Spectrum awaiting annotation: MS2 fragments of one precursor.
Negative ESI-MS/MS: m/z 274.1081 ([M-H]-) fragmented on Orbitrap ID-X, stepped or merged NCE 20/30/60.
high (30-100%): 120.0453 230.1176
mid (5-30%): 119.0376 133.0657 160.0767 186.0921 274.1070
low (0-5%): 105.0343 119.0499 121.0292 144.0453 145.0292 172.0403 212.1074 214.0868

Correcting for [M-H]-, the parent compound comes out at 274.1081 + 1.0073 = 275.1154 Da.
The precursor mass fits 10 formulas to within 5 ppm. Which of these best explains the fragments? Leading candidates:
C15H17NO4 -1.4 ppm, 100%
C10H18ClN5O2 +1.7 ppm, 93%
C9H18N5O3P +2.4 ppm, 98%
C8H14FN7O3 +4.2 ppm, 99%
C15H17NO4 is favoured by the fragmentation data (-1.4 ppm; RDBE 8).
Identify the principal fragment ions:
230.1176 C14H16NO2-, loss of carbon dioxide (CO2)
186.0921 C12H12NO-, loss of C3H4O3
160.0767 C10H10NO-, loss of C5H6O3
120.0453 C7H6NO-, loss of C8H10O3
119.0376 C7H5NO-, loss of C8H11O3
Give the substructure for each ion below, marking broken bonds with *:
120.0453 *Nc1ccc(C=O)cc1
119.0376 *Nc1ccc(C=O)cc1
What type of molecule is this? Benzene and substituted derivatives / Benzoyl derivatives
The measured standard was Obscurolide A2 (C15H17NO4), SMILES CC(O)C=CC1OC(=O)CC1Nc1ccc(C=O)cc1.
